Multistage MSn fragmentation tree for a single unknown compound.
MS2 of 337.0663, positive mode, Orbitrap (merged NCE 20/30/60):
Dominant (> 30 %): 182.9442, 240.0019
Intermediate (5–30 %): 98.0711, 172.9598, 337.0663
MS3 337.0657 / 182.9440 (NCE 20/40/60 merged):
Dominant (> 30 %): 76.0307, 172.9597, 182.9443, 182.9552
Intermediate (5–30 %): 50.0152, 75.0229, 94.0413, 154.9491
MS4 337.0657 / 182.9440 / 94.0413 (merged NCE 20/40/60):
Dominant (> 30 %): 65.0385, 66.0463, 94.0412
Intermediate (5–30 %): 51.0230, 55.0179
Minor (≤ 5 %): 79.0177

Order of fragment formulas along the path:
C14H18BrN4O+, minus C7H14N4 gives C7H4BrO+
Ion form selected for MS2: [M+H]+. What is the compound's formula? C14H17BrN4O. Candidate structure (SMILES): N(CC(C)n1nc(C)nc1C)C(=O)c1cccc(Br)c1. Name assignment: 3-Bromo-N-[2-(3,5-dimethyl-[1,2,4]triazol-1-yl)-propyl]-benzamide.
